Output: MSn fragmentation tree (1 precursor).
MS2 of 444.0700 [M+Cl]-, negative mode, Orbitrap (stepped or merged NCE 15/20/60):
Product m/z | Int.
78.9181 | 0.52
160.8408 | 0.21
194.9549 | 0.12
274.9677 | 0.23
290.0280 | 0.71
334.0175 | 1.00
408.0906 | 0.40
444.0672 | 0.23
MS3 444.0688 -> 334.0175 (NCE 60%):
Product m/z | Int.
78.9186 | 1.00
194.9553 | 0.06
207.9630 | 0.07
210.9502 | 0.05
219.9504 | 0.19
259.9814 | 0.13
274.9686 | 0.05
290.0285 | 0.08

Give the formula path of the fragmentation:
C18H24BrClN3O3- -(C4H11ClO)-> C14H13BrN3O2-
{"formula": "C18H24BrN3O3", "smiles": "CC(C)(C)OC(=O)N1C2CCC(C2)C1C(=O)Nc1ccc(Br)cc1N"}
